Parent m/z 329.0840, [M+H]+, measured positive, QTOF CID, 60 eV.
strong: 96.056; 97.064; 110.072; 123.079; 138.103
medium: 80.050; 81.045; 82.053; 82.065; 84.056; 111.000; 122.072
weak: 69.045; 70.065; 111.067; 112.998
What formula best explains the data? C13H17ClN4O2S
Structure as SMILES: Cc1nnc(C(NS(=O)(=O)c2ccc(Cl)cc2)C(C)C)[nH]1
Which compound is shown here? 4-chloro-N-[2-methyl-1-(5-methyl-4H-1,2,4-triazol-3-yl)propyl]benzene-1-sulfonamide
